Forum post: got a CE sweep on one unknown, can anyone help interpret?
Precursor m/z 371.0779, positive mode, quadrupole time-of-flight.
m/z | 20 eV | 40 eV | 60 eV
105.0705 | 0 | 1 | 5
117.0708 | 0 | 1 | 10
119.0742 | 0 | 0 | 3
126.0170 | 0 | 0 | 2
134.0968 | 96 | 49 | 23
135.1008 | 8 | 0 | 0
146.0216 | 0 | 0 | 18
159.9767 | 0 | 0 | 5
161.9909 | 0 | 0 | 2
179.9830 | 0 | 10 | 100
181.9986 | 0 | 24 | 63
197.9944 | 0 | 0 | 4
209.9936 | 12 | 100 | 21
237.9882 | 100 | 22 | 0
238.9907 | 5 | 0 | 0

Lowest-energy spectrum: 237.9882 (C8H4ClF3NO2+) on top. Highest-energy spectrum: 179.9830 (C6H2ClF3N+) on top.
{"adduct": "[M+H]+", "fragments": "237.9882 C8H4ClF3NO2+; 209.9936 C7H4ClF3NO+; 181.9986 C6H4ClF3N+; 179.9830 C6H2ClF3N+; 146.0216 C6H3F3N+; 134.0968 C9H12N+", "formula": "C17H14ClF3N2O2", "smiles": "C(=O)(Cn1cc(C(F)(F)F)cc(Cl)c1=O)N1CCc2ccccc2C1", "name": "3-chloro-1-[2-oxo-2-(1,2,3,4-tetrahydroisoquinolin-2-yl)ethyl]-5-(trifluoromethyl)-1,2-dihydropyridin-2-one"}
